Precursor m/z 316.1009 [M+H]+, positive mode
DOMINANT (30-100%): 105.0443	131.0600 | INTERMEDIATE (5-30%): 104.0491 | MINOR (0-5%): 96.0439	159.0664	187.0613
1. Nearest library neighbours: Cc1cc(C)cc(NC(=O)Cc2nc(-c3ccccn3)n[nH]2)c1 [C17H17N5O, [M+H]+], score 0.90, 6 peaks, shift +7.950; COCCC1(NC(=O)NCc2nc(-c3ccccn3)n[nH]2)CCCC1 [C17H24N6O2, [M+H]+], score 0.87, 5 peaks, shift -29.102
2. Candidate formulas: C10H17N7OS2 (+0.1 ppm), C9H19ClFN5O2S (+1.3 ppm), C15H11F2N5O (+1.5 ppm), C8H19FN5O3PS (+1.9 ppm); 20 CHNOPSFCl formulas within 5 ppm
3. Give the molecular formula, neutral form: C15H11F2N5O
4. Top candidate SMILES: n1[nH]c(CC(=O)Nc2cc(F)ccc2F)nc1-c1ccccn1
5. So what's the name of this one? N-(2,5-DIFLUOROPHENYL)-2-[3-(PYRIDIN-2-YL)-1H-1,2,4-TRIAZOL-5-YL]ACETAMIDE
6. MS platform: Orbitrap ID-X
7. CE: NCE 60%
